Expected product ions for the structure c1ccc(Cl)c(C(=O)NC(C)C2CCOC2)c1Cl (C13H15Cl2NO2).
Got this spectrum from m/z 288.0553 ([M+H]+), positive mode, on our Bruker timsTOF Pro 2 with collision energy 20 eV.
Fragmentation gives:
strong (>30%): 172.956 [C7H3Cl2O+] 288.056 [C13H16Cl2NO2+]
medium (5-30%): 99.081 [C6H11O+] 189.982 [C7H6Cl2NO+]
weak (<5%): 215.998 [C9H8Cl2NO+]
Ion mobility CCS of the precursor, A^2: 157.2
